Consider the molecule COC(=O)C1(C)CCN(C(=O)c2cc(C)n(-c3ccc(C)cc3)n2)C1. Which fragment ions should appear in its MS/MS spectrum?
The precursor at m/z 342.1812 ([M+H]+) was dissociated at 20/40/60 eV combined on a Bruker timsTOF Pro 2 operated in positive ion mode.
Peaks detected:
Large, >30%: 199.0881 [C12H11N2O+] 342.1819 [C19H24N3O3+] | Medium, 5-30%: 155.0614 [C10H7N2+] 156.0692 [C10H8N2+] | Small, <5%: 103.0550 130.0660 144.0816 282.1612 [C17H20N3O+]
